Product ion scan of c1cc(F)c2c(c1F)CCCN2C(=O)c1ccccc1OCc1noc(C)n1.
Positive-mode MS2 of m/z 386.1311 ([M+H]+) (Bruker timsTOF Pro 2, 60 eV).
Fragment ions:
Ion m/z   intensity
-------------------
65.0391   2.2
77.0393   2.1
92.0262   10.1
93.0339   15.2
97.0402   12.1
120.0212  6.2
121.0289  100.0
168.0627  3.2
186.0554  4.7
Ion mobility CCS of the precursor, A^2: 271.1
